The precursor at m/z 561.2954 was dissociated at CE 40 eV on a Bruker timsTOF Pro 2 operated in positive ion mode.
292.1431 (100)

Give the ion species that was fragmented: [2M+Na]+
Neutral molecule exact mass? 269.1528
Which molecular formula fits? C16H19N3O
Which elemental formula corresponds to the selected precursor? C32H38N6NaO2+
Major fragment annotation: 292.1431 C16H19N3NaO+
